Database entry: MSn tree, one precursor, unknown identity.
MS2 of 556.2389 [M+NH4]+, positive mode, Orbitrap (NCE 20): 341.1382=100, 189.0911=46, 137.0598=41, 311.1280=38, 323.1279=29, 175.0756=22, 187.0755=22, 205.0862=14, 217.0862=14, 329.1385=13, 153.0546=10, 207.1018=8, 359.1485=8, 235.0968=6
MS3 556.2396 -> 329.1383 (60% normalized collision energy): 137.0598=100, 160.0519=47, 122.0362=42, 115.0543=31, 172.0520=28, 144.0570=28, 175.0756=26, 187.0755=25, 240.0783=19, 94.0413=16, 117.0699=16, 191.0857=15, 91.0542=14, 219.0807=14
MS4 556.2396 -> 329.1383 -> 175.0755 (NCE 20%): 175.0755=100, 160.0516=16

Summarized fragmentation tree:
C26H38NO12+ -(C7H17NO7)-> C19H21O5+ -(C8H10O3)-> C11H11O2+
Composition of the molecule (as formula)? C26H34O12. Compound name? challenge-125. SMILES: c1cc(C2OCC(C(O)c3ccc(O)c(OC)c3)C2CO)cc(OC)c1OC1OC(CO)C(O)C(O)C1O. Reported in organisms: Saussurea laniceps.
